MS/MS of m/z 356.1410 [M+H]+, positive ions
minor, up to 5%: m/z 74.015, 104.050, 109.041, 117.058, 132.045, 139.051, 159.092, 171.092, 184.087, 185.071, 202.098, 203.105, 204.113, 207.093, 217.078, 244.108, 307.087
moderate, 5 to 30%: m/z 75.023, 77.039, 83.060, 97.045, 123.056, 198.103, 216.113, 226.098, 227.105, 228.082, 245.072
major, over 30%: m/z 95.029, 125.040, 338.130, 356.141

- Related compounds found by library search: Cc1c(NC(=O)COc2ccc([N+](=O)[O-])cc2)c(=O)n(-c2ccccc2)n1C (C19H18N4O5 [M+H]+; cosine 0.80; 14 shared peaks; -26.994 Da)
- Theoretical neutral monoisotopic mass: 355.1332
- Which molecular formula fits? C19H18FN3O3
- State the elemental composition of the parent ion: C19H19FN3O3+
- Label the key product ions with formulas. 338.130 C19H17FN3O2+; 226.098 C13H12N3O+; 216.113 C12H14N3O+; 198.103 C12H12N3+; 125.040 C7H6FO+; 97.045 C6H6F+; 95.029 C6H4F+; 77.039 C6H5+
- Structural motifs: amide, benzene ring, pyrazole, aryl fluoride
- Structure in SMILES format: Cc1c(NC(=O)COc2ccc(F)cc2)c(=O)n(-c2ccccc2)n1C
- Instrument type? Bruker timsTOF Pro 2
- Collision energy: 20/40/60 eV combined
- CCS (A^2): 185.9
